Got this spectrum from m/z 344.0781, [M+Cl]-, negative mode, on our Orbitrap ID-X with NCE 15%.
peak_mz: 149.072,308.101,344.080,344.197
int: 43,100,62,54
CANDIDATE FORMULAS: C15H14F3N3O (-0.6 ppm), C9H16FN5O6 (+0.8 ppm), C11H21FN3O2PS (+3.5 ppm), C12H15N5O5 (+4.5 ppm); 19 CHNOPSFCl formulas within 5 ppm
FORMULA: C15H14F3N3O
SMILES: O=C(CNc1ccc(C(F)(F)F)cn1)NCc1ccccc1
